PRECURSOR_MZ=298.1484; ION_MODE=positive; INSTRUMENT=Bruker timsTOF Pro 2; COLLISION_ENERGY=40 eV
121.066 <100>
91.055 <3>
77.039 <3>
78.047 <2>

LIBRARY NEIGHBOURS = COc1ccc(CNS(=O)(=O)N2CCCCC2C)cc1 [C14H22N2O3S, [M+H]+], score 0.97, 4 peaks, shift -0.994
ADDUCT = [M+H]+
FORMULA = C15H23NO3S
DIAGNOSTIC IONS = 121.066 = methoxybenzyl; 91.055 = benzyl/tropylium; 77.039 = phenyl
GROUPS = sulfone, methoxy, secondary amine, benzene ring
SMILES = COc1ccc(CNC2CCCCC2S(C)(=O)=O)cc1
